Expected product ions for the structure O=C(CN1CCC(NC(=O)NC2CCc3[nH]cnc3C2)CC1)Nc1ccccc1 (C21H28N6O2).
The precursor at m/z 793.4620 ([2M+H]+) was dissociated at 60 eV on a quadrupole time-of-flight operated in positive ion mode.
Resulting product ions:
94.0660(3%)[C6H8N+] 96.0834(5%) 138.1034(66%)[C7H12N3+] 139.0871(23%)[C7H11N2O+] 217.1338(14%)[C13H17N2O+] 234.1610(19%)[C13H20N3O+] 260.1397(100%)[C14H18N3O2+]
CCS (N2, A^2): 279.3
